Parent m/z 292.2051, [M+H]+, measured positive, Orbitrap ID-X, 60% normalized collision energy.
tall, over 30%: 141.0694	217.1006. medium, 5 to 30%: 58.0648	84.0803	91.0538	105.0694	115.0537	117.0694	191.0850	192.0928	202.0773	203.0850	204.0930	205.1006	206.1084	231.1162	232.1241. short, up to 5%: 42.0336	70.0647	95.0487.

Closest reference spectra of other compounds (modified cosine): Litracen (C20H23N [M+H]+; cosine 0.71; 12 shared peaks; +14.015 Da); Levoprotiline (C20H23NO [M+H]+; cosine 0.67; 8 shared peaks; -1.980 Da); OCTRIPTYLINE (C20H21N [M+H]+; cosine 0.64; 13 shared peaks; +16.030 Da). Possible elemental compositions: C13H29N3O2S (-0.8 ppm), C11H23F2N7 (-1.6 ppm), C21H25N (-3.0 ppm), C15H30ClNO2 (+4.5 ppm). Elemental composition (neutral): C21H25N. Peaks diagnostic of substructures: 58.0648 = dimethyliminium. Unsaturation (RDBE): 10. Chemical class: Benzenoids / Anthracenes. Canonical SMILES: CN(C)CCC=C1c2ccccc2C(C)(C)c2ccccc21. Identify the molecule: Melitracen.
